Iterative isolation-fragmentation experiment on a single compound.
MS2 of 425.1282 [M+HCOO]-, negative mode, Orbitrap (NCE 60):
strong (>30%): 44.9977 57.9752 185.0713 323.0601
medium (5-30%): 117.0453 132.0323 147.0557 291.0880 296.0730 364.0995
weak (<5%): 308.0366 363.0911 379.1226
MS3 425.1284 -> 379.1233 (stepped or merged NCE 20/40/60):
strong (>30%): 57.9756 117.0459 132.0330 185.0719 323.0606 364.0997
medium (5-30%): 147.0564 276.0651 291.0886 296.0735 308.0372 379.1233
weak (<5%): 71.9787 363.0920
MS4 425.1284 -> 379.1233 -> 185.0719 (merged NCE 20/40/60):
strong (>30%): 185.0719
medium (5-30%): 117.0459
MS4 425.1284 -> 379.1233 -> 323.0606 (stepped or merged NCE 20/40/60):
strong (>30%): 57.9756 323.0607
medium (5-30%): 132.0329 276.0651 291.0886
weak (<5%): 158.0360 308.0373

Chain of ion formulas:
C21H21N4O4S- -(CH2O2)-> C20H19N4O2S- -(C4H8)-> C16H11N4O2S-
Question: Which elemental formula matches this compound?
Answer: C20H20N4O2S
Question: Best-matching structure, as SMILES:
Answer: COc1ccc(N(C)c2nnc(-c3ccc(NC(=O)C4CC4)cc3)s2)cc1
